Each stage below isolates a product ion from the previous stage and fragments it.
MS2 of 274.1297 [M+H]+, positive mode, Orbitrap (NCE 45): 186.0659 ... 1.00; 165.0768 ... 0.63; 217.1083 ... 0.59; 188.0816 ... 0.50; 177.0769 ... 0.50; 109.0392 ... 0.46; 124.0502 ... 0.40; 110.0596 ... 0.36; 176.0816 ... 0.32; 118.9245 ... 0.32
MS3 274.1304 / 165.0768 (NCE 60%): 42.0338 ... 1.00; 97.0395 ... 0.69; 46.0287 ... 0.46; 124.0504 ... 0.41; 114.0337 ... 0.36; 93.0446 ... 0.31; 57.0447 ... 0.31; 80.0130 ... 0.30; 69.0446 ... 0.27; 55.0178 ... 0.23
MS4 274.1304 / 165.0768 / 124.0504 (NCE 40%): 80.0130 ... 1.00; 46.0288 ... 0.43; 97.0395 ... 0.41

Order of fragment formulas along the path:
C13H16N5O2+, minus C6H7NO gives C7H9N4O+, minus C2H3N gives C5H6N3O+
{"formula": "C13H15N5O2", "smiles": "Cc1noc2ncnc(N3CCC4(CNC(=O)C4)C3)c12"}
